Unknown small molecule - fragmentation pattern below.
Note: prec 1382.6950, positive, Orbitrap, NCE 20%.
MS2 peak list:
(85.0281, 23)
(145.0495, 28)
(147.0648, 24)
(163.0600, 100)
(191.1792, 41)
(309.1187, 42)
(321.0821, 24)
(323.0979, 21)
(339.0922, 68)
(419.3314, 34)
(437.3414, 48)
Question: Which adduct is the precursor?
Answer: [M+NH4]+
Question: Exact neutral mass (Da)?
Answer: 1364.6612
Question: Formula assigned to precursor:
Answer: C65H108NO30+
Question: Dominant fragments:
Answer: 309.1187 C12H21O9+, 163.0600 C6H11O5+, 147.0648 C6H11O4+, 145.0495 C6H9O4+, 85.0281 C4H5O2+
Question: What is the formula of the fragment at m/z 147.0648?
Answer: C6H11O4+
Question: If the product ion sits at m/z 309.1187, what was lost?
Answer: C53H87NO21
Question: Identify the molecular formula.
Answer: C65H104O30
Question: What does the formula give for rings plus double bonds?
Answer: 14
Question: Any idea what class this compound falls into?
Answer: Terpene glycosides
Question: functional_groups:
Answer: carboxylic acid; ester; alcohol; glycoside
Question: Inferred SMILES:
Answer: CC1OC(OC2C(OC3C(O)C(C(=O)O)OC(OC4CCC5(C)C(CCC6(C)C5CCC57OC(O)C8(C(O)CC65C)C(OC(=O)C=CCCC)CC(C)(C)CC87)C4(C)C)C3OC3OC(CO)C(O)C(O)C3O)OC(CO)C(O)C2O)C(OC2OCC(O)(CO)C2O)C(O)C1O
